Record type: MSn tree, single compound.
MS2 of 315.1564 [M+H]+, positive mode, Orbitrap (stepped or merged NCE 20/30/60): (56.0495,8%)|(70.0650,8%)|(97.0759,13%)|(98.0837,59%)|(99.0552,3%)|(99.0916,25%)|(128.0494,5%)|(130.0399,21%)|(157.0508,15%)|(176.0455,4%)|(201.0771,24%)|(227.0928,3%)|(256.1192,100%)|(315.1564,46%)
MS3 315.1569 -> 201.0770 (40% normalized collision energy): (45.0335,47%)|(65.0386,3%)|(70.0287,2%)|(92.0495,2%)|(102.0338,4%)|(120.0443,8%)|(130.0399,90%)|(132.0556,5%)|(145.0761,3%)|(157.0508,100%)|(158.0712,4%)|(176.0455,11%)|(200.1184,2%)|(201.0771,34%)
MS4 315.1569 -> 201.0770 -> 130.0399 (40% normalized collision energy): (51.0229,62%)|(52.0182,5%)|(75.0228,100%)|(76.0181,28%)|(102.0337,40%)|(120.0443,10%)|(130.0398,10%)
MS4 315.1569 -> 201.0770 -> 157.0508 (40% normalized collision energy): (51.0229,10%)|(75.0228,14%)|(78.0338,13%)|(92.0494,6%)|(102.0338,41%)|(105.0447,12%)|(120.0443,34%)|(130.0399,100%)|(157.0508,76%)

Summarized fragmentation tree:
C15H19N6O2+ -(C5H10N2O)-> C10H9N4O+ -(C3H5NO)-> C7H4N3+
C15H19N6O2+ -(C5H10N2O)-> C10H9N4O+ -(C2H4O)-> C8H5N4+
formula: C15H18N6O2
smiles: CNC(=O)CN1CCN(C(=O)c2nnc3ccccc3n2)CC1
name: 2-[4-(1,2,4-benzotriazine-3-carbonyl)piperazin-1-yl]-N-methylacetamide
